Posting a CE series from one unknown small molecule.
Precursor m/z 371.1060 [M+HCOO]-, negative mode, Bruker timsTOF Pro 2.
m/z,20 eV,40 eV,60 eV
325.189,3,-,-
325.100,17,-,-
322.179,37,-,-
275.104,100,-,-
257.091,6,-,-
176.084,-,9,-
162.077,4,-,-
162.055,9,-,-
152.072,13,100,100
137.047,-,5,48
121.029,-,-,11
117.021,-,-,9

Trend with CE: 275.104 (C14H15N2O4-) dominant early, 152.072 (C8H10NO2-) dominant late.
FORMULA	C15H16F2N2O4
SMILES	c1cc(CNC(=O)NCc2ccco2)c(OC(F)F)cc1OC
